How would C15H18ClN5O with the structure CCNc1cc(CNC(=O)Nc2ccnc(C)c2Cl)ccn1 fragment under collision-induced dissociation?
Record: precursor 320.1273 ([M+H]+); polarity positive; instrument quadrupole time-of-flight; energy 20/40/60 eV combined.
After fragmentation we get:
strong: 143.038 178.098 320.127 | medium: 80.050 108.069 150.067 | weak: 107.062 123.092 144.035 152.118 169.018 176.081
CCS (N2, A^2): 185.0
